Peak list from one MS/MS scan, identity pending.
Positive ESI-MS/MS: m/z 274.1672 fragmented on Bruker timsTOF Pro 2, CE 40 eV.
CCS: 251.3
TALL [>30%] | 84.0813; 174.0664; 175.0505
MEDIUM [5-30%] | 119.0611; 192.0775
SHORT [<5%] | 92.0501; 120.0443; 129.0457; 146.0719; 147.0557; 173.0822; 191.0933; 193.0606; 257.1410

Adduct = [M+H]+
Neutral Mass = 273.1590
Fragments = 257.1410 C14H17N4O+; 191.0933 C9H11N4O+; 174.0664 C9H8N3O+; 146.0719 C8H8N3+; 119.0611 C7H7N2+; 92.0501 C6H6N+; 84.0813 C5H10N+
Diagnostic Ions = 84.0813 = tetrahydropyridinium (piperidine type)
Formula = C14H19N5O
Groups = amide; primary amine; secondary amine; pyridine; piperidine; imidazole
Smiles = n1c(C(=O)NC2CCCNC2)cn2cc(CN)ccc12
